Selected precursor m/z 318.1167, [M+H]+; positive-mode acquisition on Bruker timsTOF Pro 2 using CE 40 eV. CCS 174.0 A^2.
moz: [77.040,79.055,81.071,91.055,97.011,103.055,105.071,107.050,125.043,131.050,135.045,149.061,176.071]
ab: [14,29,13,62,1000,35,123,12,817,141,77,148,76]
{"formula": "C17H19NO3S", "smiles": "c1(CC(C)NC(=O)CCc2ccc(C(=O)O)cc2)cccs1", "name": "4-(2-{[1-(thiophen-2-yl)propan-2-yl]carbamoyl}ethyl)benzoic acid"}
